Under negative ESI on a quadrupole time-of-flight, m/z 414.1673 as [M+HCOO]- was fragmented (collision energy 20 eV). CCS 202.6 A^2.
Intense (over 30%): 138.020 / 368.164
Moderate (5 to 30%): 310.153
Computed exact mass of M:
369.1689
Possible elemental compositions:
C20H23N3O4 (+0.7 ppm), C13H23N9O2S (-1.2 ppm), C15H24ClN7O2 (+3.0 ppm), C11H22F3N9S (+5.4 ppm), C15H21F2N7O2 (-9.2 ppm); 66 CHNOPSFCl formulas within 10 ppm
What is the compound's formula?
C20H23N3O4
Annotate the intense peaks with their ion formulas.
368.164 C20H22N3O4-, 310.153 C18H20N3O2-, 138.020 C6H4NO3-
Annotated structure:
C1CC(NC(=O)COc2ccc([N+](=O)[O-])cc2)CN(Cc2ccccc2)C1
Any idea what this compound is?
N-(1-benzylpiperidin-3-yl)-2-(4-nitrophenoxy)acetamide
